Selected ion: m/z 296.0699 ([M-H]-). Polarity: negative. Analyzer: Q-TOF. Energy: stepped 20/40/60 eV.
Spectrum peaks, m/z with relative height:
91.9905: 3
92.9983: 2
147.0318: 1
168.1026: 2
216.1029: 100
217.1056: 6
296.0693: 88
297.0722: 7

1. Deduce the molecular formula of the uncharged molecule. C14H16ClNO4
2. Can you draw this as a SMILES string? O=C(O)C1CC2CCCCC2N1C(=O)c1ccc(Cl)o1
